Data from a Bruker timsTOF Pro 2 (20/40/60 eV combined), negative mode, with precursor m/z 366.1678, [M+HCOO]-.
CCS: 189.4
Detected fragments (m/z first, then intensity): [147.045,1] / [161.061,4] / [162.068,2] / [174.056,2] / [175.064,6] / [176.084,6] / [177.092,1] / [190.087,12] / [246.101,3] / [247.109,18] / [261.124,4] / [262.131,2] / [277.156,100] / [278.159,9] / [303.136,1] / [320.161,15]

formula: C16H23N3O4
smiles: C=CCc1cc(CNC(=O)C(C)NC(N)=O)cc(OC)c1OC
